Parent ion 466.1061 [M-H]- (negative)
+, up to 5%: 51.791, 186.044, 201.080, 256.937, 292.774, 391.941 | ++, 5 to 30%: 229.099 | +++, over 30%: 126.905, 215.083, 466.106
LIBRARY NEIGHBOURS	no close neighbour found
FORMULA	C21H20F3N3O4S
FRAGMENTS	229.099 C13H13N2O2-, 215.083 C12H11N2O2-
GROUPS	sulfonamide, benzene ring, trifluoromethyl
SMILES	CCOc1ccc(-c2ccc(=O)n(CCNS(=O)(=O)c3ccccc3C(F)(F)F)n2)cc1
INSTRUMENT	Orbitrap ID-X
COLLISION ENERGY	NCE 20%
